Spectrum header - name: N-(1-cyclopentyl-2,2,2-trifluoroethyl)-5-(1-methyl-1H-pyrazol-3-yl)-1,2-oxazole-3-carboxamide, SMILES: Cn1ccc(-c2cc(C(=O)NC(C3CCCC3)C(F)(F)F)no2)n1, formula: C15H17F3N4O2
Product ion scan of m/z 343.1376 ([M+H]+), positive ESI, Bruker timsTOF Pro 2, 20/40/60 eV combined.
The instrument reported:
343.1384	47	C15H18F3N4O2+
176.0463	26	C8H6N3O2+
150.0667	20	C7H8N3O+
148.0514	3
131.0674	3	C7H9F2+
120.0561	4	C6H6N3+
111.0609	3	C7H8F+
109.0403	100
